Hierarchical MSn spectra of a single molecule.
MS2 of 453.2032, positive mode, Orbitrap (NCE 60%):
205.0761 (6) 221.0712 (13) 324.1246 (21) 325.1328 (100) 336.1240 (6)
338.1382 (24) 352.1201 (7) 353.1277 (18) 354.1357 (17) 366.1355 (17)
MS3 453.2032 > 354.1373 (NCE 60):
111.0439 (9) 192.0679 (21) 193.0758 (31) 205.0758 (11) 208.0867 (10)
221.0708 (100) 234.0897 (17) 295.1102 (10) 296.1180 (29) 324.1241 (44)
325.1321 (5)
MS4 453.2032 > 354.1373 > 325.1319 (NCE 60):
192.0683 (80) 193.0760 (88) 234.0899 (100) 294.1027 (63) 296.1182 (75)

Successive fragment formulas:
C26H25N6O2+ -(C5H9NO)-> C21H16N5O+ -(CHO)-> C20H15N5+
{"adduct": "[M+H]+", "formula": "C26H24N6O2", "class": "Benzodiazines", "smiles": "CC(C)NC(=O)COc1cccc(-c2nc(Nc3ccc4[nH]ncc4c3)c3ccccc3n2)c1"}
